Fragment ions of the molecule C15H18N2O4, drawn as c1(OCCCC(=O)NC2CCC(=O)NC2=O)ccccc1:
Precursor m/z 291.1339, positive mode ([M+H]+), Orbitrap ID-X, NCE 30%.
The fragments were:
large (above 30% of base peak): 69.0331 [C4H5O+],197.0916 [C9H13N2O3+],145.0644 [C10H9O+]. medium (5-30%): 163.0750 [C10H11O2+],152.0700 [C8H10NO2+],107.0487 [C7H7O+].
